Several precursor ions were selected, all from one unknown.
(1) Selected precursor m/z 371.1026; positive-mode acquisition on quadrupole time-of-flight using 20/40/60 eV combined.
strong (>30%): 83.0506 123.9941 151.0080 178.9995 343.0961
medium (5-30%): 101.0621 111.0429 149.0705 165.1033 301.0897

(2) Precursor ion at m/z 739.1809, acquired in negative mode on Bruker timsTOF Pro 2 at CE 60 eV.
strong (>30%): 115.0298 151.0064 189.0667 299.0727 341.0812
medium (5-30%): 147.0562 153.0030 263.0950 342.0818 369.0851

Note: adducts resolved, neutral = 370.0953 from 371.1026 as [M+H]+; 370.0941 from 739.1809 as [2M-H]-.
formula: C17H15ClN6O2
fragments: from the [M+H]+ precursor, 165.1033 C9H13N2O+; 149.0705 C8H9N2O+; 123.9941 C6H3ClN+
smiles: CC(=O)Nc1cc(NC(=O)c2ccc(-n3cnnn3)cc2Cl)ccc1C
